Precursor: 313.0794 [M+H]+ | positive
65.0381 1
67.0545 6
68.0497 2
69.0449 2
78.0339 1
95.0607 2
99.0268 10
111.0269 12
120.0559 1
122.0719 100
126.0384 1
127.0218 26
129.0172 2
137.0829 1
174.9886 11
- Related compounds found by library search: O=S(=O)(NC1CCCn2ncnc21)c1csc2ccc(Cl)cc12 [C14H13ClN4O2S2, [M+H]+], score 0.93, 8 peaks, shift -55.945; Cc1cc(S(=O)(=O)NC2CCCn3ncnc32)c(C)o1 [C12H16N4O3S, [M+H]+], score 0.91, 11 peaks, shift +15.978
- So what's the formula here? C12H16N4O2S2
- Which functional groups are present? sulfonamide; thiophene
- Resolved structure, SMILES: Cc1cc(S(=O)(=O)NC2CCCn3ncnc32)sc1C
- Which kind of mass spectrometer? Bruker timsTOF Pro 2
- Collision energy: 40 eV
- CCS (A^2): 169.7
